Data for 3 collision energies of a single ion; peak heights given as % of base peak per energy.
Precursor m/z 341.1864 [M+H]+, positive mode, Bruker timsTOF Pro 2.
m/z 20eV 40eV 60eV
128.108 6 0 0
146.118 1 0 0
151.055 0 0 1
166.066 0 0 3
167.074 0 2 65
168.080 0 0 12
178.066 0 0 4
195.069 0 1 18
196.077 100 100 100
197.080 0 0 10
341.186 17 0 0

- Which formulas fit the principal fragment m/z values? 196.077 C13H10NO+; 195.069 C13H9NO+; 167.074 C12H9N+
- Best-fit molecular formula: C20H24N2O3
- Connectivity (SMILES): O=C(NCC1(CCO)CCOC1)c1ccccc1Nc1ccccc1
